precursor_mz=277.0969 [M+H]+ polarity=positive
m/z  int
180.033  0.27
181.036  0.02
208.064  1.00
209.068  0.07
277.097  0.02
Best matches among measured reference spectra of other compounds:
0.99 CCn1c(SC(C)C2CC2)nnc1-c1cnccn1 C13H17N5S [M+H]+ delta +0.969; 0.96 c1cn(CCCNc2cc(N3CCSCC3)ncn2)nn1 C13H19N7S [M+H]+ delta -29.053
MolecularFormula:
C12H13ClN6
Main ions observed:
208.064 C10H11ClN3+, 180.033 C8H7ClN3+
Structure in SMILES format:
c1cnnn1CCCNc1nc(C)c(C#N)cc1Cl
Which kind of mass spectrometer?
Bruker timsTOF Pro 2
Energy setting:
20 eV
Collision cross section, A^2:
160.2
